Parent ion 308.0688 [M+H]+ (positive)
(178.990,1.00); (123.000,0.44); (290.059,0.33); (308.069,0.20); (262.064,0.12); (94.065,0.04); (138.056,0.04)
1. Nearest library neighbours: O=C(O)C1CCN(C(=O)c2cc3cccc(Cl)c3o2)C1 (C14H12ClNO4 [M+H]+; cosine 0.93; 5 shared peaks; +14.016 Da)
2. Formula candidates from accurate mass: C15H14ClNO4 (+1.3 ppm), C19H8F3N (+2.1 ppm), C7H12F3N3O7 (-3.9 ppm), C11H12F3N3O2S (+4.2 ppm), C16H9N3O4 (+7.2 ppm); 64 CHNOPSFCl formulas within 10 ppm
3. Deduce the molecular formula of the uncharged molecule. C15H14ClNO4
4. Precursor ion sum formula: C15H15ClNO4+
5. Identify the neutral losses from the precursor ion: H2O (water) to 290.059; CH2O2 (formic acid (or H2O + CO)) to 262.064
6. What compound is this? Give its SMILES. O=C(O)C1CCCN(C(=O)c2cc3cc(Cl)ccc3o2)C1
7. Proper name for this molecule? 1-(5-chloro-1-benzofuran-2-carbonyl)piperidine-3-carboxylic acid
8. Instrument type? Bruker timsTOF Pro 2
9. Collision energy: 20/40/60 eV combined
10. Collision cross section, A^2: 168.4
